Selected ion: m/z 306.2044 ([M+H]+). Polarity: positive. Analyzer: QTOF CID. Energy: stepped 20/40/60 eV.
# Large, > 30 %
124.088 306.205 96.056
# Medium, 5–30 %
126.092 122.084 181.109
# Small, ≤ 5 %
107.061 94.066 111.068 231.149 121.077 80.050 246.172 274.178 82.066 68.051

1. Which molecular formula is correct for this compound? C14H23N7O
2. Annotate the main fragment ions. 181.109 C8H13N4O+, 124.088 C6H10N3+, 122.084 C7H10N2+, 111.068 C4H7N4+, 107.061 C6H7N2+, 96.056 C4H6N3+, 94.066 C6H8N+
3. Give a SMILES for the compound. CCn1nc(C)c(CN2CC(OC)C(c3cn(C)nn3)C2)n1
